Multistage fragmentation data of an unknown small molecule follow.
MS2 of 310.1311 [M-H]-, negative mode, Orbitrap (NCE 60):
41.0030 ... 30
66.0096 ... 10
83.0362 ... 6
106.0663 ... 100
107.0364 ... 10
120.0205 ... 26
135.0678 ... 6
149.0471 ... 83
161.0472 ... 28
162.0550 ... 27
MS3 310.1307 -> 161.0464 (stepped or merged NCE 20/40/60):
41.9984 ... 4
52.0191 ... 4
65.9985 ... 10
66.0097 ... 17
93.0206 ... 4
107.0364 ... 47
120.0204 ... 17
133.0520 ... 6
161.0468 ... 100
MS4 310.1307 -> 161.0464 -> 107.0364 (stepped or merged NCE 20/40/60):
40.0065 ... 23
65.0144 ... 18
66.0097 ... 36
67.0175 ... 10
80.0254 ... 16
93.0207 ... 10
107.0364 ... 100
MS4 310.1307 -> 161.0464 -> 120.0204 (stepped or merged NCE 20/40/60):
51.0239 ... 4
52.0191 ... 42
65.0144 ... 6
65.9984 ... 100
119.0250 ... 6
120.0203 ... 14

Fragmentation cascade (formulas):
C16H16N5O2- -(C9H11NO)-> C7H5N4O- -(C3H2O)-> C4H3N4-
C16H16N5O2- -(C9H11NO)-> C7H5N4O- -(C2H3N)-> C5H2N3O-
Q: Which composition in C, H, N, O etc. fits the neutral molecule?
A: C16H17N5O2
Q: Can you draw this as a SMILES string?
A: c1cc(C)ccc1NC(=O)CCc1c(C)nc2nc[nH]n2c1=O
